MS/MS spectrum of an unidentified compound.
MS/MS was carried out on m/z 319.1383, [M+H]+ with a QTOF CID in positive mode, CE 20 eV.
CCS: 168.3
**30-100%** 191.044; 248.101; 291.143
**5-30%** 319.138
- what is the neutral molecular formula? C13H17F3N4O2
- Structure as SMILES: CC1C(=O)NCCCN1C(=O)c1cnn(CCC(F)(F)F)c1
